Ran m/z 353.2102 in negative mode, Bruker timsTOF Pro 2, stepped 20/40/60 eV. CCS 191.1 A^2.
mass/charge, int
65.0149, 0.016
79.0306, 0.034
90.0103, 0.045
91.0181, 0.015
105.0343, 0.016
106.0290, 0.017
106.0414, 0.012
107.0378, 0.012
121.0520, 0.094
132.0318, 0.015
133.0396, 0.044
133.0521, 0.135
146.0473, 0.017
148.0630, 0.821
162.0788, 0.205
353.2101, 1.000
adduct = [M-H]-
candidate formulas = C19H26N6O (+1.9 ppm), C17H31N4O2P (-2.8 ppm), C15H32ClFN4O2 (-6.5 ppm); 34 CHNOPSFCl formulas within 10 ppm
formula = C19H26N6O
smiles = c1nc(NCC(Nc2cccc(OC)c2)C(C)(C)C)c2cnn(C)c2n1
